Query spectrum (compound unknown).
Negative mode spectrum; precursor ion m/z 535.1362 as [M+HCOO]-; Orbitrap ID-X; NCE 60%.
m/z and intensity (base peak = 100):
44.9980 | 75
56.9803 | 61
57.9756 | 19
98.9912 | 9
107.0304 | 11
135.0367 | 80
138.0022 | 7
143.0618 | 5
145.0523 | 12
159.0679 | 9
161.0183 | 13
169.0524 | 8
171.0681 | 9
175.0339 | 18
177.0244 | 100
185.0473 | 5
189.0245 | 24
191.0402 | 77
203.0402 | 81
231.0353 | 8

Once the [M+HCOO]- adduct is accounted for, M = 535.1362 - 44.9982 = 490.1380 Da.
Elemental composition C25H20F2N6OS (-1.5 ppm, RDBE 18), picked from 225 formulas within 5 ppm.
Going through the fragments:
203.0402 C9H7N4S-, loss of C17H14F2N2O3
191.0402 C8H7N4S-, loss of C18H14F2N2O3
189.0245 C8H5N4S-, loss of C18H16F2N2O3
177.0244 C7H5N4S-, loss of C19H16F2N2O3
135.0367 C7H4FN2-, loss of C19H17FN4O3S
57.9756 CNS-, loss of C25H21F2N5O3
56.9803 C2HS-, loss of C24H20F2N6O3
What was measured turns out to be c1(C2=NN(C(=O)CSc3nnc(-c4ccncc4)n3C)C(c3ccc(F)cc3)C2)ccc(F)cc1, i.e. C25H20F2N6OS.
